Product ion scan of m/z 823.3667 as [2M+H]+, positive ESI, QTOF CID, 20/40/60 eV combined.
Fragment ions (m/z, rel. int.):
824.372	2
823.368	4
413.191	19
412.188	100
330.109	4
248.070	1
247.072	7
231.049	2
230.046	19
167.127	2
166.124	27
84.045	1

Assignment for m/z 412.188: C22H26N3O5+. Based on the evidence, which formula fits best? C22H25N3O5. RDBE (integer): 12. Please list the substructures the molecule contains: amide, lactam, benzene ring. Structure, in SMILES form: O=C(NC1CC(=O)N(C2CCCCC2)C1)c1ncoc1-c1ccc2c(c1)OCCO2.
